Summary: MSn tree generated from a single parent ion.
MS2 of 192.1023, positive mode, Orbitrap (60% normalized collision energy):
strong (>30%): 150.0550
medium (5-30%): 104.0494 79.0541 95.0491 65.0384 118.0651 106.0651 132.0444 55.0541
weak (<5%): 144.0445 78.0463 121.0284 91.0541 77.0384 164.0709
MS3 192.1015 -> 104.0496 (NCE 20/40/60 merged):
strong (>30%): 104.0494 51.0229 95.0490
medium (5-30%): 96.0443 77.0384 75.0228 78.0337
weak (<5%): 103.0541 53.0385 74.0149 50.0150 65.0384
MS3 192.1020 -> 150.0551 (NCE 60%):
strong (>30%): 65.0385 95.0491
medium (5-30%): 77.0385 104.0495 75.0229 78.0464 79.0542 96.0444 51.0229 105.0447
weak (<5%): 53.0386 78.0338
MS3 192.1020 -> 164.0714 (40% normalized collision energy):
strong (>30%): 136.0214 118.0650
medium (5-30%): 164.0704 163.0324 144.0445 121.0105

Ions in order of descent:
C11H14NO2+ -(C4H8O2)-> C7H6N+
C11H14NO2+ -(C3H6)-> C8H8NO2+
C11H14NO2+ -(C2H4)-> C9H10NO2+
- What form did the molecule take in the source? [M+H]+
- Molecular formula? C11H13NO2
- Connectivity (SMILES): O=C(O)c1cccc(N2CCCC2)c1
